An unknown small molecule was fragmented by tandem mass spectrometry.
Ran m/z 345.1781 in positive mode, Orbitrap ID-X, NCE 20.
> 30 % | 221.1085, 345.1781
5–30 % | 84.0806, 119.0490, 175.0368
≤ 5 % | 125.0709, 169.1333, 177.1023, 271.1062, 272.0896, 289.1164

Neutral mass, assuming [M+H]+: 345.1781 - 1.0073 = 344.1708 Da.
How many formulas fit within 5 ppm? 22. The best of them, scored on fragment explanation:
C17H23F3N2O2 -1.0 ppm, 100%
C12H24ClF3N6 +1.5 ppm, 90%
C20H22F2N2O +2.3 ppm, 80%
C12H21FN8O3 -3.6 ppm, 91%
C17H23F3N2O2 (-1.0 ppm, RDBE 6) gives the best fit to the product ions.
Fragment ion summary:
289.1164 C13H16F3N2O2+, loss of butene (C4H8)
175.0368 C8H6F3O+, loss of C9H18N2O
169.1333 C9H17N2O+, loss of C8H7F3O
125.0709 C6H9N2O+, loss of C11H15F3O
119.0490 C8H7O+, loss of C9H17F3N2O
84.0806 C5H10N+, loss of C12H14F3NO2
Substructures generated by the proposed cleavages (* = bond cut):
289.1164 *NC(=O)C1CCN(Cc2ccc(OC(F)(F)F)cc2)C1
175.0368 *Cc1ccc(OC(F)(F)F)cc1
169.1333 *N1CCC(C(=O)NC(C)(C)C)C1
125.0709 *CN1CCC(C(=O)N*)C1
The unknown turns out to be N-tert-butyl-1-{[4-(trifluoromethoxy)phenyl]methyl}pyrrolidine-3-carboxamide; its formula is C17H23F3N2O2 and its SMILES is CC(C)(C)NC(=O)C1CCN(Cc2ccc(OC(F)(F)F)cc2)C1.
